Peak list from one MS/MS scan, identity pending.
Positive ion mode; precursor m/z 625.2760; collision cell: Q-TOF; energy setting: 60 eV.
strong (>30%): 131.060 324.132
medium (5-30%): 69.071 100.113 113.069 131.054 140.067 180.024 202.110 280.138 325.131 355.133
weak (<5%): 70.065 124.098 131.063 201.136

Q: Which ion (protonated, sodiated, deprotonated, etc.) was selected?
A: [2M+Na]+
Q: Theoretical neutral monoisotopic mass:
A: 301.1426
Q: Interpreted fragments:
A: 131.060 C8H7N2+, 100.113 C6H14N+, 70.065 C4H8N+, 69.071 C5H9+
Q: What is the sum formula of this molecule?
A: C16H19N3O3
Q: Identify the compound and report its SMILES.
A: C=C(C)CN(CC)C(=O)Cn1c(-c2ccccc2)noc1=O
